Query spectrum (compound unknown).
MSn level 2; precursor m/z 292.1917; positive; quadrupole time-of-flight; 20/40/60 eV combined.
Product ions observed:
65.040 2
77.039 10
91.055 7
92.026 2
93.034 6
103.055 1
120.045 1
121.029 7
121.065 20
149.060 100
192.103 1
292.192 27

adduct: [M+H]+
neutral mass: 291.1834
precursor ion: C17H26NO3+
fragments: 149.060 C9H9O2+; 121.065 C8H9O+; 121.029 C7H5O2+; 91.055 C7H7+; 77.039 C6H5+
diagnostic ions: 77.039 = phenyl
formula: C17H25NO3
rdbe: 6
groups: amide; benzene ring; morpholine
smiles: CCOc1cccc(C(=O)N2CCOCC2CC(C)C)c1
